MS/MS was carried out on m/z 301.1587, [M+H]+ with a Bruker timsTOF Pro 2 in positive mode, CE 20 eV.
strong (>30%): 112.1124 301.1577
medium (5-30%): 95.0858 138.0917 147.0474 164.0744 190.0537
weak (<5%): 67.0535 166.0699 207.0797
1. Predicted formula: C14H24N2O3S
2. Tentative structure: C1CC1(CNC(=O)NCC1CCS(=O)(=O)CC1)C1CC1
